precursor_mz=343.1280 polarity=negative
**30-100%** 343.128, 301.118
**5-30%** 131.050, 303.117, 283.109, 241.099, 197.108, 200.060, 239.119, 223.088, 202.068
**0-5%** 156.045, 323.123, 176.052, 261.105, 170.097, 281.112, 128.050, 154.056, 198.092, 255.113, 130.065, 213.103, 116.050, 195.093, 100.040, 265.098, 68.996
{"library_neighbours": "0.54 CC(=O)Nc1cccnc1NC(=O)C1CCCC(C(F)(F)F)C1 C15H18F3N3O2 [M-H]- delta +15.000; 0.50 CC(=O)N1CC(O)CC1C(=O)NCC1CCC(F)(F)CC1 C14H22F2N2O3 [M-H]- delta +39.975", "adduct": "[M-H]-", "candidate_formulas": "C16H19F3N2O3 (+1.5 ppm), C11H26ClN4O4P (-8.0 ppm), C11H17F5N6O (-9.1 ppm); 71 CHNOPSFCl formulas within 10 ppm", "formula": "C16H19F3N2O3", "rdbe": "7", "smiles": "CC(=O)N1CC(O)CC1C(=O)NC(c1cccc(C)c1)C(F)(F)F", "instrument": "Bruker timsTOF Pro 2", "collision_energy": "20/40/60 eV combined", "ccs": "175.6"}
